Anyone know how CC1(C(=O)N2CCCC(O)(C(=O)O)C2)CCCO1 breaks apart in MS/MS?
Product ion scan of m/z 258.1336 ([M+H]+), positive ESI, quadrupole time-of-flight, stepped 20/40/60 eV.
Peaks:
82.0657	0.02 <C5H8N+>
85.0657	1.00 <C5H9O+>
100.0764	0.07 <C5H10NO+>
128.0711	0.05 <C6H10NO2+>
146.0816	0.54 <C6H12NO3+>
258.1342	0.19 <C12H20NO5+>
